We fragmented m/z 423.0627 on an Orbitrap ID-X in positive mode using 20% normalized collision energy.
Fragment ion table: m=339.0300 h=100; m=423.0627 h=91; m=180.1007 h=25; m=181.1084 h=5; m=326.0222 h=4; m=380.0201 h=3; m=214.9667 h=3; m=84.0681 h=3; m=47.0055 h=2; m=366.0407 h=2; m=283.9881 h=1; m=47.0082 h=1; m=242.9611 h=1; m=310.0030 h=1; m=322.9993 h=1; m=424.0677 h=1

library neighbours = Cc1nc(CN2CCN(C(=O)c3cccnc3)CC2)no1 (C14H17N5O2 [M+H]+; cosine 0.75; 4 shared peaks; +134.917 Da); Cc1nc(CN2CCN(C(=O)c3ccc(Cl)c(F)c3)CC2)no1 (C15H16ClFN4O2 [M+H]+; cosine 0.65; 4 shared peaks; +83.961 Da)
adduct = [M+H]+
formula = C18H16Cl2N4O4
groups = amide; tertiary amine; benzene ring; piperazine; aryl chloride
smiles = Cc1nonc1CN1CCN(C(=O)c2cc(=O)c3cc(Cl)cc(Cl)c3o2)CC1
